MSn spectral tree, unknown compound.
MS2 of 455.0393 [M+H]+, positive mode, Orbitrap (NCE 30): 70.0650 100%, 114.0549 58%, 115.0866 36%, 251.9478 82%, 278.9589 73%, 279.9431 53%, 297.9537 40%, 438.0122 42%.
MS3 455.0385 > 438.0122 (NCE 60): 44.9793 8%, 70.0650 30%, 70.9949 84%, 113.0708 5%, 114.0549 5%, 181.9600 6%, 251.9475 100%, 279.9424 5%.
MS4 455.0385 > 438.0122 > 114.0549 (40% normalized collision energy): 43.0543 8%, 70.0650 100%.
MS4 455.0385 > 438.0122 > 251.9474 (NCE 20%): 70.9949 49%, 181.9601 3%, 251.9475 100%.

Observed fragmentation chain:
C17H20BrN4O4S+ -(H3N)-> C17H17BrN3O4S+ -(C12H9BrN2O2S)-> C5H8NO2+
C17H20BrN4O4S+ -(H3N)-> C17H17BrN3O4S+ -(C7H10N2O4)-> C10H7BrNS+
1. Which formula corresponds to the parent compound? C17H19BrN4O4S
2. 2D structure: NC(=O)NCCCC(NC(=O)Cc1csc(-c2cccc(Br)c2)n1)C(=O)O
